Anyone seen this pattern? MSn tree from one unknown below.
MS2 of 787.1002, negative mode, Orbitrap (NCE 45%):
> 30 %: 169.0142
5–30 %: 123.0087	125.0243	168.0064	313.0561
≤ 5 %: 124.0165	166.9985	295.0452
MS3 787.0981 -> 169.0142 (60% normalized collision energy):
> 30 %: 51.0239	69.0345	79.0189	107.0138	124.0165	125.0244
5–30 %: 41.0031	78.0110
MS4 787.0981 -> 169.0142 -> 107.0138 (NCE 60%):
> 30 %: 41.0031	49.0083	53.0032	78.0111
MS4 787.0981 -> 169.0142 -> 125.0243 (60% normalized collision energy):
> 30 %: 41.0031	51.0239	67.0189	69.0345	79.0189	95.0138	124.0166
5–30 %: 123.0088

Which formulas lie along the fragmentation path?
C34H27O22- -(C27H22O17)-> C7H5O5- -(CH2O3)-> C6H3O2-
C34H27O22- -(C27H22O17)-> C7H5O5- -(CO2)-> C6H5O3-
Adduct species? [M-H]-
Based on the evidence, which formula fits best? C34H28O22
Assign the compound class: Phenylpropanoids and polyketides / Tannins
Inferred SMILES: c1(O)c(O)cc(C(=O)OC2C(COC(=O)c3cc(O)c(O)c(O)c3)OC(OC(=O)c3cc(O)c(O)c(O)c3)C(O)C2OC(=O)c2cc(O)c(O)c(O)c2)cc1O
What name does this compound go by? 1,3,4,6-Tetragalloylglucose
Reference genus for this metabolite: Euphorbia
